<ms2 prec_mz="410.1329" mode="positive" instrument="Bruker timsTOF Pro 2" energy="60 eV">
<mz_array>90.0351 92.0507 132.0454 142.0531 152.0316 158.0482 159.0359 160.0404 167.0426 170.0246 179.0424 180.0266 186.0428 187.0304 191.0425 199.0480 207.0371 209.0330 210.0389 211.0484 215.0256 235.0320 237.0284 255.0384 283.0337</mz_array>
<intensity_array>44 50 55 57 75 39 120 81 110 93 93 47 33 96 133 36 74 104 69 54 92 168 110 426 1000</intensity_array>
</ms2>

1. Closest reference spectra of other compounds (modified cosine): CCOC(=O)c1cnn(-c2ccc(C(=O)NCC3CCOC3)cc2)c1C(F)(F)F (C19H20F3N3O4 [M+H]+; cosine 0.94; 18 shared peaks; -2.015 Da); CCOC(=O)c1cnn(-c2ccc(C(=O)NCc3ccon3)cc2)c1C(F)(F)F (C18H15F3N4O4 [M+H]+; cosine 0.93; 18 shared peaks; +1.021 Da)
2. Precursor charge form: [M+H]+
3. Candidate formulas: C19H18F3N3O4 (+1.7 ppm), C12H26F2N3O6PS (+2.0 ppm), C12H24FNO13 (+6.0 ppm), C11H20ClN9O6 (+7.6 ppm), C16H28Cl2F3NOS (+8.7 ppm); 175 CHNOPSFCl formulas within 10 ppm
4. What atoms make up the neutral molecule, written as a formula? C19H18F3N3O4
5. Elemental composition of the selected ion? C19H19F3N3O4+
6. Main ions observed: 283.0337 C12H6F3N2O3+, 255.0384 C11H6F3N2O2+, 237.0284 C13H5N2O3+
7. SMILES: O=C(O)c1cnn(-c2ccc(C(=O)N3CCC4(CCOC4)C3)cc2)c1C(F)(F)F
8. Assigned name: 1-(4-{2-oxa-7-azaspiro[4.4]nonane-7-carbonyl}phenyl)-5-(trifluoromethyl)-1H-pyrazole-4-carboxylic acid
